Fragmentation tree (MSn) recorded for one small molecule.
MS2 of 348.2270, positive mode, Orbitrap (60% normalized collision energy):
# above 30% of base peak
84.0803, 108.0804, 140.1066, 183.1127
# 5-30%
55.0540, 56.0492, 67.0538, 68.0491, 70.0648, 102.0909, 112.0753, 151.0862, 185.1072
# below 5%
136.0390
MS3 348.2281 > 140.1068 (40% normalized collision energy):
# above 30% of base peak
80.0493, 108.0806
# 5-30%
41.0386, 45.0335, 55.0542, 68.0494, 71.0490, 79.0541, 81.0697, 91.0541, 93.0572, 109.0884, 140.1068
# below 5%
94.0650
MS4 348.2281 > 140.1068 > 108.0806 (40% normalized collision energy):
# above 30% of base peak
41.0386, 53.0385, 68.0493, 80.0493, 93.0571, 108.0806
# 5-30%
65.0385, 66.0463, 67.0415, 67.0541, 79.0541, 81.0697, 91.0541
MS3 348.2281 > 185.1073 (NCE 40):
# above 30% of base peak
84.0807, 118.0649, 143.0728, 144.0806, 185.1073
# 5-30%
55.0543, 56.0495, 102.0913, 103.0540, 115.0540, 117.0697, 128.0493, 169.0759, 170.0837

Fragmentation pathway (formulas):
C19H30N3O3+ -(C11H16N2O2)-> C8H14NO+ -(CH4O)-> C7H10N+
C19H30N3O3+ -(C7H17NO3)-> C12H13N2+
ADDUCT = [M+H]+
FORMULA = C19H29N3O3
SMILES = C1CC(N2CCC(OC)C2)CCN1C(=O)Nc1ccccc1OCC
